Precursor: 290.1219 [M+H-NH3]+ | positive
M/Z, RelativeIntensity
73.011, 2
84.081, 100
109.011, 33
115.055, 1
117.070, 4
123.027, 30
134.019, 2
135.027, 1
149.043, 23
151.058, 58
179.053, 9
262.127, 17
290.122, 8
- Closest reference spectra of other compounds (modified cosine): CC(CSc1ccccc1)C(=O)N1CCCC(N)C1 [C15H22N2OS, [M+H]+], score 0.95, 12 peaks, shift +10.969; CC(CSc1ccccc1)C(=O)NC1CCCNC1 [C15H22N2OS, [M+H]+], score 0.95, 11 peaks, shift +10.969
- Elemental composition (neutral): C16H22N2O2S
- What's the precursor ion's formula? C16H20NO2S+
- What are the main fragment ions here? 151.058 C9H11S+; 109.011 C6H5S+; 84.081 C5H10N+
- Do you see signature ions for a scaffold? 84.081 = tetrahydropyridinium (piperidine type)
- Canonical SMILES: CC(CSc1ccccc1)C(=O)N1CCCCC1C(N)=O
- Which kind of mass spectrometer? Bruker timsTOF Pro 2
- Energy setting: stepped 20/40/60 eV
